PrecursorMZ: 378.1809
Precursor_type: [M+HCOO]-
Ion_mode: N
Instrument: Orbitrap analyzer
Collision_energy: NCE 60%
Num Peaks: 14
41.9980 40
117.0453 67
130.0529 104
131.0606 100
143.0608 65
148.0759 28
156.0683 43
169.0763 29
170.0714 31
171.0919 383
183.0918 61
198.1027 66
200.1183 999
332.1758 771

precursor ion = C22H24N3O3-
fragments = 332.1758 C21H22N3O-; 200.1183 C12H14N3-; 171.0919 C11H11N2-
neutral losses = CH2O2 (formic acid from the adduct) to 332.1758
diagnostic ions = 41.9980 = cyanate
formula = C21H23N3O
rdbe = 12
name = 2-[1-(3,4-dimethylbenzoyl)piperidin-3-yl]-1H-1,3-benzodiazole
smiles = Cc1ccc(C(=O)N2CCCC(c3nc4ccccc4[nH]3)C2)cc1C
